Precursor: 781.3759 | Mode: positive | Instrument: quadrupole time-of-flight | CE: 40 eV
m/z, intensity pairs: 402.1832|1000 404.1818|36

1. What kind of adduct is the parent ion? [2M+Na]+
2. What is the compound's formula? C19H29N3O3S
3. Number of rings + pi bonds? 7
